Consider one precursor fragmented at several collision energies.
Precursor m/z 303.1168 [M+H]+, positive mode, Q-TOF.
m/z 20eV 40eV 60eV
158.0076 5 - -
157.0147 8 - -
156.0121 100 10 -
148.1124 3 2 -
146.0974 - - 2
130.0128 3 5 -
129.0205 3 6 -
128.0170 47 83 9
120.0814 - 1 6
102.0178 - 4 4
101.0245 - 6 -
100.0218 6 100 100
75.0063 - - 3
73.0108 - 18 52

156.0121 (C6H6NO2S+) dominates at low energy and 100.0218 (C4H6NS+) at high energy.
{"fragments": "156.0121 C6H6NO2S+, 128.0170 C5H6NOS+, 100.0218 C4H6NS+", "formula": "C16H18N2O2S", "smiles": "c12ccc(C)cc1CCCN2C(=O)Cn1c(C)csc1=O"}
